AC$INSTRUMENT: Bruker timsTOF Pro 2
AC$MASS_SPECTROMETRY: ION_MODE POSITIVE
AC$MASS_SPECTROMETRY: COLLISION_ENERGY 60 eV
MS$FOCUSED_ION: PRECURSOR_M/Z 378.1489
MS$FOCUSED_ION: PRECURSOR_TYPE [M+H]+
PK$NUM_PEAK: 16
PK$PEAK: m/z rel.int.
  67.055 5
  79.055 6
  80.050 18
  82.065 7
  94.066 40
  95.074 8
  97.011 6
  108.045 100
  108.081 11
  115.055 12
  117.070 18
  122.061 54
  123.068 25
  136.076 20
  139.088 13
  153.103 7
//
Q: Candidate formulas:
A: C18H23N3O4S (+1.8 ppm), C14H25FN5O2PS (-9.1 ppm), C15H24ClF4NO3 (+9.4 ppm); 99 CHNOPSFCl formulas within 10 ppm
Q: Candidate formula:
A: C18H23N3O4S
Q: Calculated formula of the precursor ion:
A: C18H24N3O4S+
Q: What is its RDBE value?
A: 9
Q: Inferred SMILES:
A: CNC(=O)C1CCS(=O)(=O)C12CN(C(=O)NC1Cc3ccccc3C1)C2
